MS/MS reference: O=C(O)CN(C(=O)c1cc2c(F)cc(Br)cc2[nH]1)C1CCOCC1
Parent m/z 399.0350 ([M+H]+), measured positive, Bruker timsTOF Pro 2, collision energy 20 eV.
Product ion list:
239.946 100 C9H4BrFNO+
114.091 91 C6H12NO+
160.097 73 C7H14NO3+
314.977 43 C11H9BrFN2O3+
85.065 30 C5H9O+
399.036 18 C16H17BrFN2O4+
324.005 13 C14H12BrFNO2+
70.065 6 C4H8N+
227.965 6
Collision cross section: 183.7
